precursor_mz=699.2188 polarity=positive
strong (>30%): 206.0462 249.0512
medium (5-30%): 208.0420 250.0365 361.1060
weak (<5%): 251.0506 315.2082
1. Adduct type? [2M+Na]+
2. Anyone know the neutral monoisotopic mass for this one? 338.1146
3. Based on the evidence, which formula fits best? C15H19ClN4O3
4. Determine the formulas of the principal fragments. 249.0512 C9H11ClN4NaO+
5. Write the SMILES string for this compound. CC(NC(=O)c1nc(N2CCCC2)ncc1Cl)(C(=O)O)C1CC1
6. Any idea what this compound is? 2-{[5-chloro-2-(pyrrolidin-1-yl)pyrimidin-4-yl]formamido}-2-cyclopropylpropanoic acid
7. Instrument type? Bruker timsTOF Pro 2
8. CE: 60 eV
9. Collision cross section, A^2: 264.6
